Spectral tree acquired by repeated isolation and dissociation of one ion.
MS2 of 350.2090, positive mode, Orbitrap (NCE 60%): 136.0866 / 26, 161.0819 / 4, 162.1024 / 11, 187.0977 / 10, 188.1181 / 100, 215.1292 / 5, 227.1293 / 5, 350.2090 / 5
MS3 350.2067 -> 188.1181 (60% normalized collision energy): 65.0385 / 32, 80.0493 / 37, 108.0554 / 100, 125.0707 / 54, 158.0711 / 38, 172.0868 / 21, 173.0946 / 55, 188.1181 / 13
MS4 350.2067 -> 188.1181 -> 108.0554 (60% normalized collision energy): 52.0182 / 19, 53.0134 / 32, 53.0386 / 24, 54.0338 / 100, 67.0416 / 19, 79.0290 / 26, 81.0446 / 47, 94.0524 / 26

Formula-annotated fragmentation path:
C19H24N7+ -(C8H10N4)-> C11H14N3+ -(C6H8)-> C5H6N3+
Adduct: [M+H]+
Formula: C19H23N7
Smiles: CCc1cnc(N2CCC(c3nnc4ccc(C5CC5)nn34)CC2)nc1
